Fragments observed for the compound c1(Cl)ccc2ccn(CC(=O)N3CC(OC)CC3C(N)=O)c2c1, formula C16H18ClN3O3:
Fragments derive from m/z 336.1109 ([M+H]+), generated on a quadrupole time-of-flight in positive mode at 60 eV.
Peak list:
101.039:8[C8H5+] 102.047:3 128.050:42[C9H6N+] 164.027:100[C9H7ClN+] 167.072:4
